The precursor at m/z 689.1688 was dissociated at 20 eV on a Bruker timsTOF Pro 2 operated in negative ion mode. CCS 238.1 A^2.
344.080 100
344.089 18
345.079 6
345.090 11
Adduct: [2M-H]-
Which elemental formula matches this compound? C14H19NO7S
Ion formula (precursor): C28H37N2O14S2-
